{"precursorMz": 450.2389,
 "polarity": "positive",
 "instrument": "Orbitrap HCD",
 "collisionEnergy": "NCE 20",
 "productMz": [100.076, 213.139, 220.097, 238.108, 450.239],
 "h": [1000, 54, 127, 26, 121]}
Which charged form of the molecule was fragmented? [M+H]+
Determine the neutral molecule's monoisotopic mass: 449.2315
Give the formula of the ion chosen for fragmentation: C26H32N3O4+
Identify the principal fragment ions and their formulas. 220.097 C12H14NO3+, 213.139 C14H17N2+, 100.076 C5H10NO+
Composition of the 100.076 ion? C5H10NO+
For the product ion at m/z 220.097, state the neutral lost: C14H18N2O
Best-fit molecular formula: C26H31N3O4
Index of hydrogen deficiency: 13
Contained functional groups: amide, lactam, benzene ring, piperidine
Propose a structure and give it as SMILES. CC(=O)NCCCOc1ccc(C(=O)N2CCC(N3C(=O)CCc4ccccc43)CC2)cc1
